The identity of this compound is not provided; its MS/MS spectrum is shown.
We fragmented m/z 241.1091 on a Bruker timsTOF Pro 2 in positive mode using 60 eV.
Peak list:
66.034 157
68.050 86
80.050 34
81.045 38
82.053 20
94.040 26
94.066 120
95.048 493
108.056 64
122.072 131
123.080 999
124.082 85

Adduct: [M+H]+
Formula: C13H12N4O
Smiles: N#Cc1ccc(OCc2nnc3n2CCC3)cc1
